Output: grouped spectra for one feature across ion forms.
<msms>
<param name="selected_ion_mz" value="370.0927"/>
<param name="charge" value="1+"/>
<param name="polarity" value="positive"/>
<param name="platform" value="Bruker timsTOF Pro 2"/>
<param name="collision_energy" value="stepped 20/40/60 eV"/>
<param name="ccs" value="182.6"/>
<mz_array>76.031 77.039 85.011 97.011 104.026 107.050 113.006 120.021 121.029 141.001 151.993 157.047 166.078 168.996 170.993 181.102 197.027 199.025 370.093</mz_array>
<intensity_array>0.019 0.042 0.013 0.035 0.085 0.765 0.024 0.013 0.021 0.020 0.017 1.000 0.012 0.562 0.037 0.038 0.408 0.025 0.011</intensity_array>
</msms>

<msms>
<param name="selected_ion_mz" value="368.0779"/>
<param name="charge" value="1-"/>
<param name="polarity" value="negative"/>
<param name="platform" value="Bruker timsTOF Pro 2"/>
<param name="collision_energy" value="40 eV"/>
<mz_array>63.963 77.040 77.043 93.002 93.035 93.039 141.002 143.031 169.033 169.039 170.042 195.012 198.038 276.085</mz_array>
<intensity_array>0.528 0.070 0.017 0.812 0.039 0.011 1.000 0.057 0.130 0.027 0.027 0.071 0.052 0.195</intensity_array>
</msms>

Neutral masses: 369.0854 from 370.0927 as [M+H]+; 369.0852 from 368.0779 as [M-H]-.
Formula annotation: C17H17F2NO4S
Q: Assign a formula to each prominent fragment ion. from the [M-H]- precursor, 276.085 C15H12F2NO2-, 169.033 C8H9O2S-, 141.002 C6H5O2S-, 93.002 C2H5O2S-, 63.963 O2S-
Enter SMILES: CCS(=O)(=O)c1ccccc1C(=O)NCc1ccc(OC(F)F)cc1
